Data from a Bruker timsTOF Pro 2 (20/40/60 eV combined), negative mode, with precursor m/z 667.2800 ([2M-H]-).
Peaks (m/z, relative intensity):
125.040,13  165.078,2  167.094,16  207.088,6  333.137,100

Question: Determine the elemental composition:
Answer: C16H19FN4O3
Question: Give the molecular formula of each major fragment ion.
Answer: 333.137 C16H18FN4O3-, 167.094 C7H11N4O-, 125.040 C7H6FO-
Question: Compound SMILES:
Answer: Cc1ccc(F)c(OCC(=O)N2CCC(c3nc(=O)[nH][nH]3)CC2)c1
Question: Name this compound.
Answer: 5-{1-[2-(2-fluoro-5-methylphenoxy)acetyl]piperidin-4-yl}-2,3-dihydro-1H-1,2,4-triazol-3-one
